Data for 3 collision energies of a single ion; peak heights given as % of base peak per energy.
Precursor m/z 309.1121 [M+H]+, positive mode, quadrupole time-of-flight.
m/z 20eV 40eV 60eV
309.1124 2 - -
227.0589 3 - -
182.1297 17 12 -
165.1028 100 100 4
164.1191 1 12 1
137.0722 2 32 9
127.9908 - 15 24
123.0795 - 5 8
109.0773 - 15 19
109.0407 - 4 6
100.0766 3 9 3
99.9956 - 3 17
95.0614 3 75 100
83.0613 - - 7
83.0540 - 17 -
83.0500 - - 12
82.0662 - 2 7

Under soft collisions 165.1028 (C9H13N2O+) leads; under hard collisions 95.0614 (C5H7N2+) leads.
1. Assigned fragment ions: 182.1297 C9H16N3O+, 165.1028 C9H13N2O+, 164.1191 C9H14N3+, 127.9908 C5H3ClNO+, 109.0773 C6H9N2+, 99.9956 C4H3ClN+, 95.0614 C5H7N2+, 83.0500 C5H7O+
2. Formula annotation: C14H17ClN4O2
3. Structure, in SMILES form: Cn1cc(C2OCCCC2NC(=O)c2cc(Cl)c[nH]2)cn1
